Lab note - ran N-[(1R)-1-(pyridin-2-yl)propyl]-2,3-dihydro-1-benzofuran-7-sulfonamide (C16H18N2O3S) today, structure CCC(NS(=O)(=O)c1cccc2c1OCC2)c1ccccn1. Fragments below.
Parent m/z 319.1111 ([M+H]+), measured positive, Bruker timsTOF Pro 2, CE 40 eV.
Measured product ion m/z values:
ProductMz	78.0341	91.0547	92.0499	119.0496	120.0815	183.0115
abundance	29	66	196	63	999	33
